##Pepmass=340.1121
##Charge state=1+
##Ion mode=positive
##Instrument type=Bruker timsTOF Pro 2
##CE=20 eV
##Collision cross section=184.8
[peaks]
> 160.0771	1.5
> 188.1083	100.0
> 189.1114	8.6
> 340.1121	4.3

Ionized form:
[M+H]+
Mass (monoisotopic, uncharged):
339.1041
Which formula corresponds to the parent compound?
C18H17N3O2S
Structure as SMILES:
c1ccc2c(c1)COC21CCN(Cc2nc(-c3ccsc3)no2)C1
